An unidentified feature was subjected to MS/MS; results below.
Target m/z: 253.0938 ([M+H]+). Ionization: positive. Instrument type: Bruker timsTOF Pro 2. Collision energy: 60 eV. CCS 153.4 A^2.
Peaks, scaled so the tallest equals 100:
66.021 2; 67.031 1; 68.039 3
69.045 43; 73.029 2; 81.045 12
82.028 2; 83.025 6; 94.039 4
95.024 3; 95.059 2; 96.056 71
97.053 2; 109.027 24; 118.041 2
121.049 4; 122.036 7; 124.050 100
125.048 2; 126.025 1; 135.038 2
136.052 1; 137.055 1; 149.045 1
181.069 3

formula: C10H12N4O4
smiles: Cn1c(=O)c2c(ncn2CCC(=O)O)n(C)c1=O
